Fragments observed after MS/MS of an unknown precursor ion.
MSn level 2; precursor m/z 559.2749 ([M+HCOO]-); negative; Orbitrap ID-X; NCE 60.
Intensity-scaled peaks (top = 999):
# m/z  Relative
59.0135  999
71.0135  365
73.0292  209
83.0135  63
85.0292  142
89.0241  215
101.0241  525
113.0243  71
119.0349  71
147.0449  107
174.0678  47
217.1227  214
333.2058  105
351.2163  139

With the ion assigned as [M+HCOO]-, the free molecule has mass 559.2749 - 44.9982 = 514.2767.
The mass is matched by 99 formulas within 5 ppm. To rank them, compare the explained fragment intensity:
C25H37F3N4O4 0.0 ppm, 100%
C23H34N10O4 +0.5 ppm, 100%
C27H43FO6S +0.5 ppm, 100%
C26H42O10 -2.1 ppm, 100%
Result: C26H42O10 (-2.1 ppm, RDBE 6). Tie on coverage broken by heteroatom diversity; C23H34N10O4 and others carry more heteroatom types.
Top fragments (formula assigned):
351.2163 C20H31O5-, loss of C7H12O7
217.1227 C14H17O2-, loss of C13H26O10
147.0449 C9H7O2-, loss of C18H36O10
101.0241 C4H5O3-, loss of C23H38O9
89.0241 C3H5O3-, loss of C24H38O9
85.0292 C4H5O2-, loss of C23H38O10
73.0292 C3H5O2-, loss of C24H38O10
71.0135 C3H3O2-, loss of C24H40O10
59.0135 C2H3O2-, loss of C25H40O10; acetate or sugar cross-ring ion
These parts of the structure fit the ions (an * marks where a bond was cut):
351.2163 *OCCC1(C)CCC23OC2(C1)C(O)CC1C(C)(C(=O)O)CCCC13C
101.0241 *C(O)C(O)C(*)CO
85.0292 *CC(*)(C)C(=O)O
71.0135 *C(*)(C)C(=O)O
Annotation: CC1(CCOC2OC(CO)C(O)C(O)C2O)CCC23OC2(C1)C(O)CC1C(C)(C(=O)O)CCCC13C, C26H42O10
To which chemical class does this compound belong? Lipids and lipid-like molecules > Fatty Acyls > Fatty acyl glycosides
